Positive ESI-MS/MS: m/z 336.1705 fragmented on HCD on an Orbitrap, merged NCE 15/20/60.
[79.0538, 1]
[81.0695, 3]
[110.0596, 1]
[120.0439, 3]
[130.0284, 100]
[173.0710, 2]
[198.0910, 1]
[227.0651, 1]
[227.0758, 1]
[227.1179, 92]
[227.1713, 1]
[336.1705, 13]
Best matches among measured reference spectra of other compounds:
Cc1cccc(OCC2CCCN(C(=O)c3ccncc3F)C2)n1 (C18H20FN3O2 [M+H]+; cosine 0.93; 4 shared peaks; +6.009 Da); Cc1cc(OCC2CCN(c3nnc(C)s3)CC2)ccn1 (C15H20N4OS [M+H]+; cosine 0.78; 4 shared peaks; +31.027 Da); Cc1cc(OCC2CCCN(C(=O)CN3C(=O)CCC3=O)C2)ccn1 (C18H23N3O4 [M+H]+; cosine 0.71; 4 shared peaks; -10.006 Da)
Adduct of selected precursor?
[M+H]+
Molecule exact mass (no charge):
335.1634
Candidate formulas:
C20H21N3O2 (-0.5 ppm), C14H27Cl2N5 (-3.4 ppm), C15H21F4N3O (+3.4 ppm); 19 CHNOPSFCl formulas within 5 ppm
What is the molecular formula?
C20H21N3O2
Which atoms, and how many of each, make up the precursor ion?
C20H22N3O2+
Structure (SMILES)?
Cc1cccc(OCC2CCCN(C(=O)c3cccc(C#N)c3)C2)n1
